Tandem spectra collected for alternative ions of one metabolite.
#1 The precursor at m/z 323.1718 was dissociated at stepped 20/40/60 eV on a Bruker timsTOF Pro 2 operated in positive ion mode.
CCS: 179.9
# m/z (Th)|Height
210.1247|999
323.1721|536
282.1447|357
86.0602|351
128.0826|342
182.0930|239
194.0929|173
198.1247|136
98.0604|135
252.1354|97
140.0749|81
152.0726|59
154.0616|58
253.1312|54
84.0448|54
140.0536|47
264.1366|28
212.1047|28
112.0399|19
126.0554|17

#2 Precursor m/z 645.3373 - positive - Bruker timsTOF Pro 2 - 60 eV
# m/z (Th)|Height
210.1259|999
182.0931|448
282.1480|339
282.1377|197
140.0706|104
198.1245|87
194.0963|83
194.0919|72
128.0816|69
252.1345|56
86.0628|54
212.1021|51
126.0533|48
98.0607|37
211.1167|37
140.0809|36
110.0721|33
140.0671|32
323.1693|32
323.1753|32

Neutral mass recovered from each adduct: 322.1645 from 323.1718 as [M+H]+; 322.1650 from 645.3373 as [2M+H]+.
Provide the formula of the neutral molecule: C15H22N4O4. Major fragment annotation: from the [2M+H]+ precursor, 198.1245 C9H16N3O2+, 194.0919 C9H12N3O2+, 182.0931 C8H12N3O2+, 140.0706 C7H10NO2+, 128.0816 C5H10N3O+. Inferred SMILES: CC(=O)N1CC(C(=O)N2CCOC(c3noc(C(C)C)n3)C2)C1.
